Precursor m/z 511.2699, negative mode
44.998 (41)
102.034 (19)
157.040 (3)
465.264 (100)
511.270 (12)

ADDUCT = [M+HCOO]-
CANDIDATE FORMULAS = C23H39N4O4P (+1.7 ppm), C13H37F2N10O4P (+2.6 ppm), C30H34N4O (-3.4 ppm); 51 CHNOPSFCl formulas within 5 ppm
FORMULA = C30H34N4O
FRAGMENTS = 465.264 C30H33N4O-; 102.034 C7H4N-
NEUTRAL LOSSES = CH2O2 (formic acid from the adduct) to 465.264
CLASS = Piperazines
GROUPS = amide, tertiary amine, aniline nitrogen, nitrile, benzene ring, piperazine
NAME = 4-(1,1'-Biphenyl)-2-yl-N-((4-cyanophenyl)methyl)-1-piperazinehexanamide
SMILES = N#Cc1ccc(CNC(=O)CCCCCN2CCN(c3ccccc3-c3ccccc3)CC2)cc1
INSTRUMENT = Orbitrap ID-X
COLLISION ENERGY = merged NCE 15/20/60
